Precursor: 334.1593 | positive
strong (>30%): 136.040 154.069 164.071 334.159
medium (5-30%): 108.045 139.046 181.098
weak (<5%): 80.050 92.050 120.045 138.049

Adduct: [M+H]+
Neutral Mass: 333.1511
Formula: C17H23N3O2S
Groups: amide; pyridine; thiazole
Smiles: C(Cc1nc(CC)c(C)s1)NC(=O)c1ccc(C)nc1OCC
Instrument: Bruker timsTOF Pro 2
Collision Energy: stepped 20/40/60 eV
Ccs: 181.6
